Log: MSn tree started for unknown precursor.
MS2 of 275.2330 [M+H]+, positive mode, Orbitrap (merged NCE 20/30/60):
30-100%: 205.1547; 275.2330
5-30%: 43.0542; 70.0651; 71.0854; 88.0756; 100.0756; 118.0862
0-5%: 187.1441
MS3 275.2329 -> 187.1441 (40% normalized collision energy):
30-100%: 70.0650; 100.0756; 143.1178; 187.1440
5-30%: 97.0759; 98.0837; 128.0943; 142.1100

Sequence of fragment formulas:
C14H31N2O3+ -(C5H12O)-> C9H19N2O2+
Formula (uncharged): C14H30N2O3. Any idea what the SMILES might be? CCC(C)(C)OCC(O)CN1CCN(CCO)CC1.
